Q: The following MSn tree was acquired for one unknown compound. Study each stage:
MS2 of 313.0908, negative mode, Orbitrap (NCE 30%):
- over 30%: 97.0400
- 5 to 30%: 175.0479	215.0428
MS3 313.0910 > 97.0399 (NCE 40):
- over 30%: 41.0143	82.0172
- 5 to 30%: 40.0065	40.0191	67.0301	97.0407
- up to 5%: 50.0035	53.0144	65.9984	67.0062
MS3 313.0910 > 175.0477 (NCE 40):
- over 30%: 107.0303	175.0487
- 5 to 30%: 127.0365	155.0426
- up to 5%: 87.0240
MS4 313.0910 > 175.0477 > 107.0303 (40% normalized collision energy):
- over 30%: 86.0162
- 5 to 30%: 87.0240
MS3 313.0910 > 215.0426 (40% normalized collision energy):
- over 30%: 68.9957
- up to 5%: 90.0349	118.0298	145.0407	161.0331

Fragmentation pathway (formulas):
C13H12F3N4O2- -(C9H7F3N2O)-> C4H5N2O-
C13H12F3N4O2- -(C6H6N2O2)-> C7H6F3N2-
What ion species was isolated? [M-H]-
Which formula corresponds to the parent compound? C13H13F3N4O2
Enter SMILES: Cc1cc(NC(=O)Cn2nc(C(F)(F)F)cc2C2CC2)no1
